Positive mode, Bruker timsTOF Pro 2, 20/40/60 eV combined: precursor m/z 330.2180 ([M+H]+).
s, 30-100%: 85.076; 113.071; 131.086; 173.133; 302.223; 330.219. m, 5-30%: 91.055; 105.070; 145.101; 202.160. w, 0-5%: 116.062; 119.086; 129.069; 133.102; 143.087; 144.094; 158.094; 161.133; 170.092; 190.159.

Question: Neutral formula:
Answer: C19H27N3O2
Question: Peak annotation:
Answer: 302.223 C18H28N3O+; 202.160 C14H20N+; 173.133 C13H17+; 145.101 C11H13+; 131.086 C10H11+; 113.071 C5H9N2O+; 105.070 C8H9+; 85.076 C4H9N2+
Question: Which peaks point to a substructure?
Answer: 91.055 = benzyl/tropylium
Question: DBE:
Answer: 8
Question: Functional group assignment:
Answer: amide; lactam; tertiary amine; benzene ring; piperazine; pyrrolidine
Question: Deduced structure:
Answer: Cc1ccc(C2CCN(C(=O)CN3CCNC(=O)C3)C2(C)C)cc1
